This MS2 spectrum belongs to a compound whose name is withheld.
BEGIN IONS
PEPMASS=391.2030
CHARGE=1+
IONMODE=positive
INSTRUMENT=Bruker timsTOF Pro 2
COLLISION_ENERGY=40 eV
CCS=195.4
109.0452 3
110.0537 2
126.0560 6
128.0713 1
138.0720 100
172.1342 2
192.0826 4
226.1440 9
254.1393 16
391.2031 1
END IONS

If [M+H]+ is correct, the neutral compound is 391.2030 - 1.0073 = 390.1957 Da.
84 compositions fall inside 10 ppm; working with C21H27FN2O4 (+0.6 ppm; RDBE 9).
Product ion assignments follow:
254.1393 C13H20NO4+, loss of C8H8FN
226.1440 C12H20NO3+, loss of C9H8FNO
192.0826 C11H11FNO+, loss of C10H17NO3
138.0720 C8H9FN+, loss of C13H19NO4
109.0452 C7H6F+, loss of C14H22N2O4; fluorobenzyl
Taken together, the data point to C1C(C(=O)N2CCOCC3(CCOCC3)C2)CC(=O)N1c1ccc(C)c(F)c1 (C21H27FN2O4).
